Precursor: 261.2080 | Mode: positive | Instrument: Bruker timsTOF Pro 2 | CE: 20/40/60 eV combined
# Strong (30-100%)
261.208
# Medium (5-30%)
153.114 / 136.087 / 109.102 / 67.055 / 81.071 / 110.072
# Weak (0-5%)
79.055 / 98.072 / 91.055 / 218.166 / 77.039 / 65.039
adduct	[M+H]+
candidate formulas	C12H25FN4O (-2.0 ppm), C15H24N4 (+2.4 ppm), C14H29ClN2 (-4.6 ppm), C14H28O4 (+7.5 ppm)
formula	C15H24N4
fragments	153.114 C7H13N4+; 136.087 C7H10N3+; 110.072 C5H8N3+; 109.102 C8H13+; 98.072 C4H8N3+; 81.071 C6H9+; 79.055 C6H7+; 67.055 C5H7+
smiles	Cc1nnc2n1CC(NC(C)C1CC1C1CC1)CC2
